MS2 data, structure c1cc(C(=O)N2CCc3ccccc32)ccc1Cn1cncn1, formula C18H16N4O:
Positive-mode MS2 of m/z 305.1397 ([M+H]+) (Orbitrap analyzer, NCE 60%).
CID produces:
strong (>30%): 118.041 90.046
medium (5-30%): 208.112 89.038 91.054 186.066 132.080
weak (<5%): 119.049 105.033 66.046 193.088 104.049
